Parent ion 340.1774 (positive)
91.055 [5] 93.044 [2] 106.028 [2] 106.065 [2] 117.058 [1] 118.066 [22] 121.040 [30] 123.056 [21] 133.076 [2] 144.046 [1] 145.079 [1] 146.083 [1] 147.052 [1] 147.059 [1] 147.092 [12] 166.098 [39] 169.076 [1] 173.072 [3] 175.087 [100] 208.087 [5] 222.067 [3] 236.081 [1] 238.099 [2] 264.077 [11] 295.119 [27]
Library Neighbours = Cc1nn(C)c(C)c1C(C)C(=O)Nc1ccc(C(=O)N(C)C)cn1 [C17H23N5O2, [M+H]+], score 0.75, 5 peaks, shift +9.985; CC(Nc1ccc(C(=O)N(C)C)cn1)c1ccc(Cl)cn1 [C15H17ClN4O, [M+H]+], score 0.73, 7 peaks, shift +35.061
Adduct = [M+H]+
Neutral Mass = 339.1695
Formula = C18H21N5O2
Groups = amide, lactam, pyridine
Smiles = CN(C)C(=O)c1ccc(NC2CC(=O)N(C)C2c2cccnc2)nc1
Instrument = Bruker timsTOF Pro 2
Collision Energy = 40 eV
Ccs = 176.7
